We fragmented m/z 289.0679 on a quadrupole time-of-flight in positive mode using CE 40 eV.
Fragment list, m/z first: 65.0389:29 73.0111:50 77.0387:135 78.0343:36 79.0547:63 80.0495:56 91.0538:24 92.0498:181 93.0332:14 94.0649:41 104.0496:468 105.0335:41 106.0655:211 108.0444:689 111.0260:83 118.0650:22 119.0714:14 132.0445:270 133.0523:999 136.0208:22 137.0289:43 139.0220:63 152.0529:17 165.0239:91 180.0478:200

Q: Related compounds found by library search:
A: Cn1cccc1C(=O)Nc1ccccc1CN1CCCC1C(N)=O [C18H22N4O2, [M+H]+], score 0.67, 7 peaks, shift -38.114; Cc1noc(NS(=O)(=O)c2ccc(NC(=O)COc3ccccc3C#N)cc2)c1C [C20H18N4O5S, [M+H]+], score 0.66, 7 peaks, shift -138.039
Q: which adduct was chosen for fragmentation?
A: [M+H]+
Q: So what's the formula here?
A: C11H16N2O3S2
Q: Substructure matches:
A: amide; sulfonamide; thioether; benzene ring
Q: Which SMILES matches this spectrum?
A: CSCC(=O)Nc1ccc(S(=O)(=O)N(C)C)cc1
